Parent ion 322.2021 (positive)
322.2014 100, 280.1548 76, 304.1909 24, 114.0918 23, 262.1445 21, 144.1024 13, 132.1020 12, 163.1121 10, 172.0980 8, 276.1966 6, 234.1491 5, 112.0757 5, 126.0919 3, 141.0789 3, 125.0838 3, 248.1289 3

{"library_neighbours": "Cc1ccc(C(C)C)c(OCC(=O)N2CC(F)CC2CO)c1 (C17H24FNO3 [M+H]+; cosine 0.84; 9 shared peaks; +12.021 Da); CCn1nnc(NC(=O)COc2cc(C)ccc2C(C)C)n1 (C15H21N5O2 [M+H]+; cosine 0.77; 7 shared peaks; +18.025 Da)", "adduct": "[M+H]+", "neutral_mass": "321.1940", "candidate_formulas": "C19H23N5 (-1.6 ppm), C18H27NO4 (+2.5 ppm), C13H28ClN5O2 (+5.2 ppm), C11H24FN7O3 (+7.3 ppm); 15 CHNOPSFCl formulas within 10 ppm", "formula": "C18H27NO4", "fragments": "304.1909 C18H26NO3+; 280.1548 C15H22NO4+; 262.1445 C15H20NO3+; 144.1024 C7H14NO2+; 114.0918 C6H12NO+", "smiles": "C(O)C1CC(OC)CN1C(=O)COc1cc(C)ccc1C(C)C", "instrument": "Bruker timsTOF Pro 2", "collision_energy": "20 eV", "ccs": "179.9"}
